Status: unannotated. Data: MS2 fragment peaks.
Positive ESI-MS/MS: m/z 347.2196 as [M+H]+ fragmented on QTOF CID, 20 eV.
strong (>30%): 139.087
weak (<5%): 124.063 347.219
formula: C17H26N6O2
name: 1-{1-[(5-methoxy-1,3-dimethyl-1H-pyrazol-4-yl)methyl]piperidin-3-yl}-N-methyl-1H-pyrazole-3-carboxamide
smiles: n1(C)nc(C)c(CN2CCCC(n3ccc(C(=O)NC)n3)C2)c1OC
